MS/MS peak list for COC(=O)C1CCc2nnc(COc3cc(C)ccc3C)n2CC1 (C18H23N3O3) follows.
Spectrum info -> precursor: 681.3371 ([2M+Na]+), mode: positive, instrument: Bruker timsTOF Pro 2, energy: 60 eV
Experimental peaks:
Tall (over 30%): 173.0920 / 231.0992 / 352.1624 [C18H23N3NaO3+]
Medium (5 to 30%): 145.0609 / 172.0860 [C10H10N3+] / 232.0975
Collision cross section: 269.1
